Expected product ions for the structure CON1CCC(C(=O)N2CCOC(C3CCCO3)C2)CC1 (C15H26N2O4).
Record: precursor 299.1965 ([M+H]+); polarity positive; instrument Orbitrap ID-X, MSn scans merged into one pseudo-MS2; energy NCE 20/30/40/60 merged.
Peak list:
mz;I(rel)
55.0543;6
56.0495;4
67.0417;5
74.0600;7
80.0495;7
82.0651;100
85.0648;6
97.0649;10
112.0758;9
142.0864;22
154.0864;12
158.1177;29
197.1287;11
212.1286;5
267.1707;23
299.1970;77
